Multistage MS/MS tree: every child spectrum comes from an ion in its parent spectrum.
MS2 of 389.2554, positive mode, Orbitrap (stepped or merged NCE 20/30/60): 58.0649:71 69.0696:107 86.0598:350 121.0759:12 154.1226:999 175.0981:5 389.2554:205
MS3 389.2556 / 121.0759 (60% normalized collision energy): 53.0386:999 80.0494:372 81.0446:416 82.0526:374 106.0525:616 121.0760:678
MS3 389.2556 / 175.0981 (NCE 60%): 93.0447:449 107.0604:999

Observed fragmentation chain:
C21H33N4O3+, minus C14H24N2O3 gives C7H9N2+
Ion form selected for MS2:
[M+H]+
From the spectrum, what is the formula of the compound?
C21H32N4O3
Give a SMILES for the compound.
C1CC(CN2CCOCC2C(=O)N2CCC(Oc3cccnc3N(C)C)C2)C1
